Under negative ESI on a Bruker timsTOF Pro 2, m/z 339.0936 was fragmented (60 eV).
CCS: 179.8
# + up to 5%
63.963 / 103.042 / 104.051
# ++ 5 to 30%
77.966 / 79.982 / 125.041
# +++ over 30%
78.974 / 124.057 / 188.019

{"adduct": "[M-H]-", "precursor_ion": "C14H16FN4O3S-", "fragments": "188.019 C7H7FNO2S-, 78.974 HNO2S-, 77.966 NO2S-", "formula": "C14H17FN4O3S", "smiles": "c1(S(=O)(=O)NCc2nnc(C3CCOC3)[nH]2)cccc(F)c1C", "name": "3-fluoro-2-methyl-N-{[5-(oxolan-3-yl)-4H-1,2,4-triazol-3-yl]methyl}benzene-1-sulfonamide"}
